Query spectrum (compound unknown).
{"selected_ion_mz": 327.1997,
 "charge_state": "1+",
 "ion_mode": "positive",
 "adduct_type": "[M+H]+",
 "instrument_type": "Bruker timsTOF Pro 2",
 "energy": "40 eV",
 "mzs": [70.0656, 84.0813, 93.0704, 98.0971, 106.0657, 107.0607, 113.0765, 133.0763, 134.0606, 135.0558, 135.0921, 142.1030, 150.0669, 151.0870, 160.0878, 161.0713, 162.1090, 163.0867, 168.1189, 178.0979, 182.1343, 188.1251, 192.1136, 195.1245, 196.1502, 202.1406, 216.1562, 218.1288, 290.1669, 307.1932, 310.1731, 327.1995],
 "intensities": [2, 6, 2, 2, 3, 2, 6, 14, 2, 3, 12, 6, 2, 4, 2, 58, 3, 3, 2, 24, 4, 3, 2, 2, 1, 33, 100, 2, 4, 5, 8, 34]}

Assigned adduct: [M+H]+. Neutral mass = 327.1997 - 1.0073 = 326.1924 Da.
We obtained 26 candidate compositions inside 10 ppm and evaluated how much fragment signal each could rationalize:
C11H22N10O2 -0.9 ppm, 86%
C13H25F3N4O2 -1.6 ppm, 49%
C16H24F2N4O +1.9 ppm, 97%
C14H29F2N2O2P -3.2 ppm, 51%
C9H21F3N10 +6.6 ppm, 51%
Since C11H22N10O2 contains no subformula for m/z 113.0765, and C16H24F2N4O yields C7H10F+, the latter is preferred.
Fragment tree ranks C16H24F2N4O first (+1.9 ppm, RDBE 6).
How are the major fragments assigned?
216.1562 C12H20F2N+, loss of C4H5N3O
202.1406 C11H18F2N+, loss of C5H7N3O
178.0979 C9H12N3O+, loss of C7H13F2N
161.0713 C9H9N2O+, loss of C7H16F2N2
133.0763 C8H9N2+, loss of C8H16F2N2O
Explained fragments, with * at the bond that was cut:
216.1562 *C1CCCCN1CC1CCC(F)(F)CC1
202.1406 *CCCCN(*)CC1CCC(F)(F)CC1
So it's NC(=O)c1cn[nH]c1C1CCCCN1CC1CCC(F)(F)CC1, which fits C16H24F2N4O.
